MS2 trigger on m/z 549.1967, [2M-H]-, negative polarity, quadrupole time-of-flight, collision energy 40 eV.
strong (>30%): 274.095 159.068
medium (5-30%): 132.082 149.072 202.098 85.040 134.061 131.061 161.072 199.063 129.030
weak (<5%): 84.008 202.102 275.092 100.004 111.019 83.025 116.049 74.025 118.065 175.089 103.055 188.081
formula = C12H13N5O3
precursor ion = C24H25N10O6-
fragments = 274.095 C12H12N5O3-, 199.063 C10H7N4O-, 159.068 C8H7N4-, 84.008 C3H2NO2-
smiles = Cc1ccccc1-c1nnn(CC(=O)NCC(=O)O)n1
